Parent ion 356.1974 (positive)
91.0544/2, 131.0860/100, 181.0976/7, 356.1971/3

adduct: [M+H]+
candidate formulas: C20H25N3O3 (+1.5 ppm), C15H26ClN7O (+3.9 ppm), C14H26N7O2P (+4.4 ppm), C10H23F6N7 (-5.0 ppm), C17H29N3O3S (-8.0 ppm); 45 CHNOPSFCl formulas within 10 ppm
formula: C20H25N3O3
fragments: 181.0976 C9H13N2O2+; 131.0860 C10H11+
groups: amide, imide, tertiary amine, benzene ring, pyrrolidine
smiles: CC12CN(CC(=O)NC(c3ccccc3)C3CC3)CC1(C)C(=O)NC2=O
instrument: Bruker timsTOF Pro 2
collision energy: 20 eV
ccs: 192.1
